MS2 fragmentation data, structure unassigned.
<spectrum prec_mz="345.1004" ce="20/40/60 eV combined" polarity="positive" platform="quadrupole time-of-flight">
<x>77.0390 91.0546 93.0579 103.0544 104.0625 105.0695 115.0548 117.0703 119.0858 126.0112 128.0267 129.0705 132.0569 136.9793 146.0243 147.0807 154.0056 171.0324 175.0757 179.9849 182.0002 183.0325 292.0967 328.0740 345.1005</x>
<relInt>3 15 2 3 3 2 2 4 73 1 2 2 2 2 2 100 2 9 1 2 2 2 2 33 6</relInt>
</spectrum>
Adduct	[M+H]+
Neutral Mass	344.0928
Precursor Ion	C18H18ClN2O3+
Formula	C18H17ClN2O3
Rdbe	11
Smiles	Cc1cc2c(cc1C)C(C(=O)Nc1cc(C(N)=O)ccc1Cl)CO2
